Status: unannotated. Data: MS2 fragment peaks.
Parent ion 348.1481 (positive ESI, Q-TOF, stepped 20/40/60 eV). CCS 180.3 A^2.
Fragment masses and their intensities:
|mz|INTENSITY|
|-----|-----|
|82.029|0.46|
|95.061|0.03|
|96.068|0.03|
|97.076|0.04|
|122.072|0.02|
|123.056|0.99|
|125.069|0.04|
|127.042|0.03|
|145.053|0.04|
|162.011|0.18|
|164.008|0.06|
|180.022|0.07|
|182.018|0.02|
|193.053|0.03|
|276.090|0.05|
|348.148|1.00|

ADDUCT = [M+H]+
FORMULA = C18H22ClN3O2
GROUPS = amide, benzene ring, morpholine, pyrazole, aryl chloride
SMILES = Cc1c(C(=O)N2CC(c3ccccc3Cl)OCC2(C)C)cnn1C
